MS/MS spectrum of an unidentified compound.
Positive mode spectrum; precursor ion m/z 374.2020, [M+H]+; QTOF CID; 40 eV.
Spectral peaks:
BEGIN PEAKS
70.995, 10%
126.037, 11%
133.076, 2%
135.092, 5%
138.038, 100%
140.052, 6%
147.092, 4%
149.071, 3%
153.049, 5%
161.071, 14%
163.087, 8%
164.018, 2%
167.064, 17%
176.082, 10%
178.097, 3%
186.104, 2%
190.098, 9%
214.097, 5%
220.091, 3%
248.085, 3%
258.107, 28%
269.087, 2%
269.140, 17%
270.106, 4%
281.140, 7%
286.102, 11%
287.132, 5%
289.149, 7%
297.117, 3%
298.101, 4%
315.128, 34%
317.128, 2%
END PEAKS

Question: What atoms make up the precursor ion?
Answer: C19H28N5OS+
Question: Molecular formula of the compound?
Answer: C19H27N5OS
Question: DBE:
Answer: 9
Question: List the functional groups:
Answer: amide, secondary amine, pyrazole, thiazole
Question: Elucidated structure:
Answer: N(C(=O)c1cnn2c1CC(CNCc1csc(C3CC3)n1)CC2)C(C)C
